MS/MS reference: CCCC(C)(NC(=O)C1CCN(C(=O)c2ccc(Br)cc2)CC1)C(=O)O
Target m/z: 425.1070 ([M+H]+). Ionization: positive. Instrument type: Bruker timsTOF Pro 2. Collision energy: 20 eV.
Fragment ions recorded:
strong (>30%): 425.1079 [C19H26BrN2O4+] 407.0954 [C19H24BrN2O3+] 379.1020 [C18H24BrN2O2+] 294.0130 [C13H13BrNO2+]
medium (5-30%): 266.0173 [C12H13BrNO+] 182.9445 [C7H4BrO+] 132.1022 [C6H14NO2+] 86.0962 [C5H12N+]
